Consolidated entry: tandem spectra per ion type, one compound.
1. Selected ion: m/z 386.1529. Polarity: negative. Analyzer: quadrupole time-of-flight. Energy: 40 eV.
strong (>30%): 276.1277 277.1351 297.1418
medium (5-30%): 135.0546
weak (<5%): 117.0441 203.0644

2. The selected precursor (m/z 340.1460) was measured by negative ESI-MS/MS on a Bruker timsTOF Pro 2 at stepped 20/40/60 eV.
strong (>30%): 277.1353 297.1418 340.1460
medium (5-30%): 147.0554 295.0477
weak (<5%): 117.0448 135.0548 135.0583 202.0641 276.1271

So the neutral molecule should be 341.1547 from 386.1529 as [M+HCOO]-; 341.1533 from 340.1460 as [M-H]-.
Q: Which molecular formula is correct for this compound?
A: C19H20FN3O2
Q: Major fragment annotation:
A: from the [M-H]- precursor, 297.1418 C18H18FN2O-; 276.1271 C18H16N2O-; 202.0641 C10H8N3O2-; 147.0554 C8H7N2O-
Q: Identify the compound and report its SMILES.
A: NC(=O)Nc1cccc(C(=O)N2CCCC2Cc2ccc(F)cc2)c1
